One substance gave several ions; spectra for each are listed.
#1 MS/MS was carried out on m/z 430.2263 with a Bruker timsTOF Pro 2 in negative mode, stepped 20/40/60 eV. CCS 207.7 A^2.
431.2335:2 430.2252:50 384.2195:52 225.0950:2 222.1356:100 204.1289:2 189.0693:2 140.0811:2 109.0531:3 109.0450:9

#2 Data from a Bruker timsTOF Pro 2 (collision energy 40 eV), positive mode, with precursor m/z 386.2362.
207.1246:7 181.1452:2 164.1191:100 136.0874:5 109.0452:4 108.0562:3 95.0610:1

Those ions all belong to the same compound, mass 385.2281 from 430.2263 as [M+HCOO]-, 385.2289 from 386.2362 as [M+H]+.
Formula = C21H28FN5O
Fragments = from the [M+H]+ precursor, 207.1246 C10H15N4O+; 136.0874 C7H10N3+; 109.0452 C7H6F+
Smiles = O=C(NC1CCCN(c2cnn(C)c2)C1)NC1(Cc2cccc(F)c2)CCC1
